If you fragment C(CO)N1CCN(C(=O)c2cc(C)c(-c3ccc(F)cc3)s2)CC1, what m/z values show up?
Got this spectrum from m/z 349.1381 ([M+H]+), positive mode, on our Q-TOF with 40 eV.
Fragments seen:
Product m/z	219.0283	147.0616	221.0253	191.0332
Abund	999	150	56	22
CCS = 193.6
